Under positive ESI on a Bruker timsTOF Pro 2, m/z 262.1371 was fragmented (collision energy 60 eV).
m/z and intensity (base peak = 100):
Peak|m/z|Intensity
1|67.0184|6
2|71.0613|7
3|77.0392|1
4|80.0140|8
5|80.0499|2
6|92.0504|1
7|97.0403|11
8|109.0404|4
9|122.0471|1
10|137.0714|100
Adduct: [M+H]+
Formula: C11H17F2N3O2
Smiles: CC(O)(CNCc1cc2n(n1)CCCO2)C(F)F
